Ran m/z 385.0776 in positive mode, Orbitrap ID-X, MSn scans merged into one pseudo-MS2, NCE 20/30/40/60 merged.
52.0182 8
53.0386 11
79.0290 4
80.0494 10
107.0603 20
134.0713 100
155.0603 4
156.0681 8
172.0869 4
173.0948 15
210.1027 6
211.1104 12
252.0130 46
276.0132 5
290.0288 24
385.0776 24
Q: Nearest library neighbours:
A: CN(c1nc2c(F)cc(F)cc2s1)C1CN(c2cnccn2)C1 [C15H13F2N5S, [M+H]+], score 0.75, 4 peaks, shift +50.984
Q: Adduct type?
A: [M+H]+
Q: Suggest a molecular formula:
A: C17H17BrN6
Q: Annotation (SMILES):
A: Cc1nc2nc(NC3CN(c4cnccn4)C3)ccc2c(C)c1Br
